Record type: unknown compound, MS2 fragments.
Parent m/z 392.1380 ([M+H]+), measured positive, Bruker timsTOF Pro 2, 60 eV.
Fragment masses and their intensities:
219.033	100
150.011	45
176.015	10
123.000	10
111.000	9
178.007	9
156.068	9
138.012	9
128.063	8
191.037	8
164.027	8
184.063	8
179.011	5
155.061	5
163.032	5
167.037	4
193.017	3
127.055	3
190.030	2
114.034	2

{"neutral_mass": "391.1299", "precursor_ion": "C19H23ClN3O4+", "formula": "C19H22ClN3O4", "smiles": "O=C(c1cn(-c2ccc(Cl)cc2)nc1C)N(CCC(=O)O)CC1CCCO1"}
